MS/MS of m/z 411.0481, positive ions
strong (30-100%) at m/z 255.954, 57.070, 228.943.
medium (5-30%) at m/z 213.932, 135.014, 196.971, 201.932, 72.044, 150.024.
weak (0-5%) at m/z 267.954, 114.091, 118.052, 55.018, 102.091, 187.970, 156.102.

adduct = [M+H]+
neutral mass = 410.0412
formula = C16H19BrN4O2S
smiles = Brc1ccc(-c2csc(NC(=O)CCNC(=O)C(C)(C)C)n2)nc1
instrument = Orbitrap ID-X
collision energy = NCE 60
